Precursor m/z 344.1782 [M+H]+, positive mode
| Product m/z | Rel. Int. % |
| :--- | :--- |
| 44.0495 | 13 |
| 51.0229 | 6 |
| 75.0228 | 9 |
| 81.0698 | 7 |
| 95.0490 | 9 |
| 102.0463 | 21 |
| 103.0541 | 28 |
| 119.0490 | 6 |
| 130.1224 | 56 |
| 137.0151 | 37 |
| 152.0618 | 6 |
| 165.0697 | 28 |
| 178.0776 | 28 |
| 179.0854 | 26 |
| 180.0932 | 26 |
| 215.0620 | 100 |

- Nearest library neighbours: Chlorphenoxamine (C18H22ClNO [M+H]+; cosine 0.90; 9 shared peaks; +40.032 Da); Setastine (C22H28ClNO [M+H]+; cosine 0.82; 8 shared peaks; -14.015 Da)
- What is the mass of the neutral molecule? 343.1703
- Candidate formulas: C21H26ClNO (+1.8 ppm), C13H24F3N3O4 (-2.8 ppm), C11H27ClFN7S (-3.5 ppm), C10H24F2N7O2P (+3.5 ppm), C12H30N3O4PS (+4.3 ppm); 22 CHNOPSFCl formulas within 5 ppm
- Based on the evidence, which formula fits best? C21H26ClNO
- Predicted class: Benzene and substituted derivatives / Diphenylmethanes
- Structure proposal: CN1CCCC1CCOC(C)(c1ccccc1)c1ccc(Cl)cc1
- What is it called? clemastine
- Instrument: Orbitrap ID-X, MSn scans merged into one pseudo-MS2
- Energy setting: merged NCE 15/20/40/60
